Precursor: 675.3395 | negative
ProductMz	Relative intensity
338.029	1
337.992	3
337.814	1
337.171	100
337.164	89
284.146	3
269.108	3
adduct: [2M-H]-
formula: C19H22N4O2
smiles: N#CCCN(C(=O)c1ccc2c(c1)[nH]c(=O)n2C1CCCC1)C1CC1
instrument: Bruker timsTOF Pro 2
collision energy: 40 eV
ccs: 269.3
